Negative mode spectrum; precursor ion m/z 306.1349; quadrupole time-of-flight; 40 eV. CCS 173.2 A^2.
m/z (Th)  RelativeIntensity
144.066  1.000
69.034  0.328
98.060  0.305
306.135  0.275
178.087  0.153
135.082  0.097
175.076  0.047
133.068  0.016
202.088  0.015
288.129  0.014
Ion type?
[M-H]-
Formula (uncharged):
C16H21NO5
Structure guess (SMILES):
COc1cccc(C(C)C(=O)N2CCC(O)(C(=O)O)CC2)c1
